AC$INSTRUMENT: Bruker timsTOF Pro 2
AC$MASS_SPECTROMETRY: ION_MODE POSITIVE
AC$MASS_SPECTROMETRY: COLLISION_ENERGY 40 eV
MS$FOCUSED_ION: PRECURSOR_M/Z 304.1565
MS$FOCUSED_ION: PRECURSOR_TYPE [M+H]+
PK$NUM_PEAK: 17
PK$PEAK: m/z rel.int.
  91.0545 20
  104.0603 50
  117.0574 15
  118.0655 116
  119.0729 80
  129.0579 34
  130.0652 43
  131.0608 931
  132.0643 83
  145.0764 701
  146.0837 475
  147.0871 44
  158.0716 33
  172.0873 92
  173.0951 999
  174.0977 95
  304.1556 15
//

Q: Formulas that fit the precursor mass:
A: C18H17N5 (+2.7 ppm), C10H18F5N5 (+3.3 ppm), C12H19F2N5O2 (-4.8 ppm), C8H23FN5O4P (+6.8 ppm), C17H21NO4 (+7.1 ppm); 22 CHNOPSFCl formulas within 10 ppm
Q: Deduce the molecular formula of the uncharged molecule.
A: C18H17N5
Q: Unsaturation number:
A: 13
Q: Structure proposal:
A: Cc1cc(CNc2cccc(C#N)c2C)ccc1-n1cncn1
Q: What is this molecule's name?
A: 2-methyl-3-({[3-methyl-4-(1H-1,2,4-triazol-1-yl)phenyl]methyl}amino)benzonitrile
